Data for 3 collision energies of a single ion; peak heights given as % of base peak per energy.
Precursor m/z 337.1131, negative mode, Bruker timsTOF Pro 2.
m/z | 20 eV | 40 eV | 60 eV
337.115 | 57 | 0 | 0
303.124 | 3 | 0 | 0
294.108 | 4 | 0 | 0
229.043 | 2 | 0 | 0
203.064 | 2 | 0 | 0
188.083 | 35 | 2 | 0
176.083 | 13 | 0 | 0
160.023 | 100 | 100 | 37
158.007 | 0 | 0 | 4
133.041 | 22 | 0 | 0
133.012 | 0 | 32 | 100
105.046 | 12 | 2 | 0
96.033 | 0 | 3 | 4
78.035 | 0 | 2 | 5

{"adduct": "[M-H]-", "fragments": "176.083 C9H10N3O-, 160.023 C9H6NS-, 133.041 C7H5N2O-, 105.046 C6H5N2-", "formula": "C18H18N4OS", "smiles": "CC(NC(=O)NCc1cccnc1)c1nc(-c2ccccc2)cs1"}
